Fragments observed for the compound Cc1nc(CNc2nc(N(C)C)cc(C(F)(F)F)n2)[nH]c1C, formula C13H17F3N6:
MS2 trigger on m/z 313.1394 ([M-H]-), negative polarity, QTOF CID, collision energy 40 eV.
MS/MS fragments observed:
205.0710 100 = C7H8F3N4-; 162.0303 4 = C5H3F3N3-; 160.0124 12 = C5HF3N3-; 135.0673 12 = C6H7N4-; 92.0270 3
Ion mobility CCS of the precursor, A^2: 180.7
